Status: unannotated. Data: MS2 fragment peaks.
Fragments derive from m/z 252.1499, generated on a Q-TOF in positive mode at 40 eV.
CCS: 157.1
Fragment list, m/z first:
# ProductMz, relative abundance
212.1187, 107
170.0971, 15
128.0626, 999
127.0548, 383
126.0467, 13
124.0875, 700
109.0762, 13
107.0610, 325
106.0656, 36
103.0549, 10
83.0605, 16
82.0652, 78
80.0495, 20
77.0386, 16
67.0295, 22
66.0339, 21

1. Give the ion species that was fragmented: [M+H]+
2. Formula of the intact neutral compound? C16H17N3
3. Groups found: aniline nitrogen; benzene ring; pyrimidine; alkyne
4. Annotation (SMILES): C#CCC(Nc1nc(C)cc(C)n1)c1ccccc1
